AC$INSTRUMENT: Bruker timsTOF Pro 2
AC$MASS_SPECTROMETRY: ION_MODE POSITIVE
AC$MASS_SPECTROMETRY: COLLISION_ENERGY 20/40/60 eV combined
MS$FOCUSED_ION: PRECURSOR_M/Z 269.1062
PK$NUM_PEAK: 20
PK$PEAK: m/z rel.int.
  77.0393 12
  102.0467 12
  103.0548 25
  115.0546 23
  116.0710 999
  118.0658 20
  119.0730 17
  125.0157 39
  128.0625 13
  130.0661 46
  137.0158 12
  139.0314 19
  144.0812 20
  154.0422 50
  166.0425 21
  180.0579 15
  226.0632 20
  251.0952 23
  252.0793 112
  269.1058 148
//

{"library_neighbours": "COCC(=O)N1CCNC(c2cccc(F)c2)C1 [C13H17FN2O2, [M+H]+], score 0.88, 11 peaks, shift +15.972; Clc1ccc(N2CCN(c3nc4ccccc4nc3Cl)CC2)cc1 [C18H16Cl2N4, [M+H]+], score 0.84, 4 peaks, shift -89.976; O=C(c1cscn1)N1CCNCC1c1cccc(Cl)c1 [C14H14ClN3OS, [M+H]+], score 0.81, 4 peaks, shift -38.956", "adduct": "[M+H]+", "formula": "C13H17ClN2O2", "fragments": "252.0793 C13H15ClNO2+, 154.0422 C8H9ClN+, 116.0710 C5H10NO2+", "neutral_losses": "H3N (ammonia) to 252.0793", "diagnostic_ions": "125.0157 = chlorobenzyl", "groups": "amide; methoxy; secondary amine; benzene ring; piperazine; aryl chloride", "smiles": "COCC(=O)N1CCNC(c2ccccc2Cl)C1"}
